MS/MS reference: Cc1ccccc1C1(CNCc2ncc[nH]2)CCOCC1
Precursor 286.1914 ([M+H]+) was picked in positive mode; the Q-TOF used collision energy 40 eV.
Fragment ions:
81.0459,"56" C4H5N2+;105.0706,"100" C8H9+;128.0626,"27" C10H8+;129.0701,"18" C10H9+;130.0780,"9" C10H10+;131.0863,"9" C10H11+;142.0782,"12" C11H10+;143.0863,"73" C11H11+;145.1018,"17" C11H13+;156.0942,"16" C12H12+;171.1178,"11" C13H15+;218.1547,"12" C14H20NO+
